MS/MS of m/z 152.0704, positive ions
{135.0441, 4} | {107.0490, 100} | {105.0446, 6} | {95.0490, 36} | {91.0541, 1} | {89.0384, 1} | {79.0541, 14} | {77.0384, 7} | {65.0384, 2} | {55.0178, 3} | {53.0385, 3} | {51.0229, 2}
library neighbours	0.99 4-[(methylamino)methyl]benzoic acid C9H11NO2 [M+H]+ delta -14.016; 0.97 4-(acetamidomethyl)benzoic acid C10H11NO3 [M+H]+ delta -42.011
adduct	[M+H]+
neutral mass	151.0633
formula	C8H9NO2
fragments	135.0441 C8H7O2+, 107.0490 C7H7O+, 95.0490 C6H7O+, 79.0541 C6H7+, 77.0384 C6H5+
neutral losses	H3N (ammonia) to 135.0441
smiles	NCc1ccc(C(=O)O)cc1
name	4-(Aminomethyl)benzoic acid
instrument	Orbitrap ID-X
collision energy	NCE 60
